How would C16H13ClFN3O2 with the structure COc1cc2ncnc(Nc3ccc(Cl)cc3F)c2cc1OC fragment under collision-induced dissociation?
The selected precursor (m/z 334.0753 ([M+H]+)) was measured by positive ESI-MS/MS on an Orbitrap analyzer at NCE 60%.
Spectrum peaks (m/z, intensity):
* 241.040 Th, 4
* 242.048 Th, 4
* 260.038 Th, 2
* 270.042 Th, 4
* 273.046 Th, 7
* 288.033 Th, 2
* 289.041 Th, 6
* 290.049 Th, 31
* 298.038 Th, 6
* 318.043 Th, 100
* 319.051 Th, 3
* 334.075 Th, 3
